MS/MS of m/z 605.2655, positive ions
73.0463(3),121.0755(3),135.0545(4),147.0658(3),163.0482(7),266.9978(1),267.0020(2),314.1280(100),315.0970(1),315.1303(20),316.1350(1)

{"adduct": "[2M+Na]+", "formula": "C15H18FN3O2", "fragments": "314.1280 C15H18FN3NaO2+, 163.0482 C6H8N2NaO2+, 135.0545 C7H7N2O+", "rdbe": "8", "groups": "amide; urea; benzene ring; aryl fluoride", "smiles": "O=C(CN1CCCNC1=O)NC1CC1c1ccc(F)cc1", "name": "N-[2-(4-fluorophenyl)cyclopropyl]-2-(2-oxo-1,3-diazinan-1-yl)acetamide", "instrument": "Bruker timsTOF Pro 2", "collision_energy": "60 eV", "ccs": "234.7"}
